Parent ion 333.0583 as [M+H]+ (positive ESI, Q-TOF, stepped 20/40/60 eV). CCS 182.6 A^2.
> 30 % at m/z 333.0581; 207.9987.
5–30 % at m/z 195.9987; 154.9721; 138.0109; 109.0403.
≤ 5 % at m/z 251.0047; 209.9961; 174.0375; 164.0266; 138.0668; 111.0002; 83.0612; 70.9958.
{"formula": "C15H13ClN4OS", "groups": "amide, benzene ring, pyrazole, thiazole, aryl chloride", "smiles": "Cn1nccc1C(=O)NCc1cnc(-c2ccc(Cl)cc2)s1"}
